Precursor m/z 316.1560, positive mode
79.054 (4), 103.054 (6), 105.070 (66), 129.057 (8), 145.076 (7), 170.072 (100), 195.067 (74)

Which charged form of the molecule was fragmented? [M+H]+
Neutral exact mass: 315.1484
Possible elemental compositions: C19H17N5 (+1.0 ppm), C9H26N5O3PS (-2.1 ppm), C13H24F3NO2S (+2.3 ppm), C16H18FN5O (-2.6 ppm); 18 CHNOPSFCl formulas within 5 ppm
So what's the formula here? C19H17N5
Output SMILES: CC(N=C(NC#N)Nc1cccc2ncccc12)c1ccccc1
Which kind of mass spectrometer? Orbitrap ID-X
CE: NCE 60
